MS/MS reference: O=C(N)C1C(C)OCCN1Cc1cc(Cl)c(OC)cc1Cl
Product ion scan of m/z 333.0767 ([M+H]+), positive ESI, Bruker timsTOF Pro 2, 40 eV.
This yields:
MODERATE (5–30 %) at m/z 111.0006 / 138.9955.
INTENSE (> 30 %) at m/z 188.9876.
